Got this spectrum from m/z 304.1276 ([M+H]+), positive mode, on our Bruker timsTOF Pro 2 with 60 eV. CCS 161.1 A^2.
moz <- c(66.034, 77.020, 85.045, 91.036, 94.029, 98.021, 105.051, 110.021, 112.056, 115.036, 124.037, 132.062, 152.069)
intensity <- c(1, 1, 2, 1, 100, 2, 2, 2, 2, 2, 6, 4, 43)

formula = C13H16F3N3O2
groups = amide, piperidine, trifluoromethyl
smiles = CC(=O)N1CC(NC(=O)c2ccc[nH]2)CCC1C(F)(F)F
